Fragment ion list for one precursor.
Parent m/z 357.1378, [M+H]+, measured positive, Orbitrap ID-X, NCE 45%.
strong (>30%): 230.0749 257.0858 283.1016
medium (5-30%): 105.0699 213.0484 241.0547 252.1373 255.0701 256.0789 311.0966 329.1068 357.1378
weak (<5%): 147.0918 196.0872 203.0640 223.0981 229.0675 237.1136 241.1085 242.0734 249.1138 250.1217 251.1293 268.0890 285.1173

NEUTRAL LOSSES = C2H4 (ethylene) to 329.1068, C2H6O (ethanol) to 311.0966, C3H6O2 (C3H6O2 (methyl acetate or propionic acid)) to 283.1016
FORMULA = C18H20N4O2S
SMILES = CCOC(=O)C(C)Sc1ncnc2c1cnn2-c1ccc(C)cc1C
